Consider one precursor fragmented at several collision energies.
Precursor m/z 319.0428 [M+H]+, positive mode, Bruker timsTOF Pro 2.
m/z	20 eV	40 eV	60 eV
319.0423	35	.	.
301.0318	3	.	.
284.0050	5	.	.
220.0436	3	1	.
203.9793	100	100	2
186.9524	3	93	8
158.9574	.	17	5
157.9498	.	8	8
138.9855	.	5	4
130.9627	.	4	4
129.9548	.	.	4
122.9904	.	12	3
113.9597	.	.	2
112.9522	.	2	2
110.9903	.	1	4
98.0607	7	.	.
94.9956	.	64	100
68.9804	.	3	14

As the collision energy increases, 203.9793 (C6H6NO3S2+) gives way to 94.9956 (C5H3S+) as the dominant ion.
1. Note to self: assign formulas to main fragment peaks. 203.9793 C6H6NO3S2+, 186.9524 C6H3O3S2+, 158.9574 C5H3O2S2+, 122.9904 C6H3OS+, 94.9956 C5H3S+
2. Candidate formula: C11H14N2O5S2
3. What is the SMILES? Cc1sc(C(=O)N2CCC(C(=O)O)C2)cc1S(N)(=O)=O
